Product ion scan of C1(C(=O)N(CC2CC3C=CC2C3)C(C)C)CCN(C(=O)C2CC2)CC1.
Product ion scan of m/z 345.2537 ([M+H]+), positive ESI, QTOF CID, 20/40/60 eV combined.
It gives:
69.0339; I=58 = C4H5O+
79.0544; I=99 = C6H7+
84.0810; I=236 = C5H10N+
100.1123; I=167 = C6H14N+
112.0759; I=810 = C6H10NO+
152.1074; I=138 = C9H14NO+
166.1595; I=254 = C11H20N+
180.1024; I=284 = C10H14NO2+
211.1810; I=39 = C12H23N2O+
277.2277; I=46 = C17H29N2O+
279.2067; I=38 = C16H27N2O2+
345.2545; I=1000 = C21H33N2O2+
